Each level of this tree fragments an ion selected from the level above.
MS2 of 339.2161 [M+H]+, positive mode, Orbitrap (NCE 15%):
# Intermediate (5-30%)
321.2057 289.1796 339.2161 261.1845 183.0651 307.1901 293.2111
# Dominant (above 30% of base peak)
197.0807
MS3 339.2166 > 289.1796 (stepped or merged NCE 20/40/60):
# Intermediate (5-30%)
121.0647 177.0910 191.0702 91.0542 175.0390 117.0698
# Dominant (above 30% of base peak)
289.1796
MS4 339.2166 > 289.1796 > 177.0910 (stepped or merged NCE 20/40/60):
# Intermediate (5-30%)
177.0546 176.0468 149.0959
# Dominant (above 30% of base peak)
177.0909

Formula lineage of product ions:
C19H31O5+ -(CH6O2)-> C18H25O3+ -(C7H12O)-> C11H13O2+
1. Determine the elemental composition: C19H30O5
2. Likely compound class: Prenol lipids / Quinone and hydroquinone lipids
3. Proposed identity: idebenone
4. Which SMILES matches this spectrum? COC1=C(OC)C(=O)C(CCCCCCCCCCO)=C(C)C1=O
